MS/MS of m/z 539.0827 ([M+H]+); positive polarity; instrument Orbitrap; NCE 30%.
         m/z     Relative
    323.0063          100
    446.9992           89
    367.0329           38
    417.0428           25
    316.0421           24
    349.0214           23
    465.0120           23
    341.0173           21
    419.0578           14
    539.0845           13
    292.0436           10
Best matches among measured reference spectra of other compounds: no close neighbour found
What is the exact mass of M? 538.0746
What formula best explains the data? C21H23N4O7PS2
IHD? 13
Chemical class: Organoheterocyclic compounds > Diazanaphthalenes > Benzodiazines
Structural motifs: sulfone, aniline nitrogen, phosphate, benzene ring, thiazole, pyrimidine
In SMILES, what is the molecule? CC(C)(C)S(=O)(=O)c1cc2c(Nc3ccc4scnc4c3)ncnc2cc1OCCOP(=O)(O)O
